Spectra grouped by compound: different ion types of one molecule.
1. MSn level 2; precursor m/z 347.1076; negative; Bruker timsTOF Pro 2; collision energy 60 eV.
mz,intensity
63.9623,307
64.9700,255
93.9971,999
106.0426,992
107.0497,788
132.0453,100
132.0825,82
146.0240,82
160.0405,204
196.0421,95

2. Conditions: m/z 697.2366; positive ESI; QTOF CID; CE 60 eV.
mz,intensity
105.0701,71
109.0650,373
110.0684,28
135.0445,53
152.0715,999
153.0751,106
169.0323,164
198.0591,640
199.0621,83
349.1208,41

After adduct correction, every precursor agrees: 348.1149 from 347.1076 as [M-H]-; 348.1147 from 697.2366 as [2M+H]+.
formula: C17H20N2O4S
fragments: from the [2M+H]+ precursor, 198.0591 C9H12NO2S+; 169.0323 C8H9O2S+; 152.0715 C8H10NO2+; 109.0650 C7H9O+; 105.0701 C8H9+
smiles: CNS(=O)(=O)c1cccc(C(C)NC(=O)c2ccc(C)c(O)c2)c1
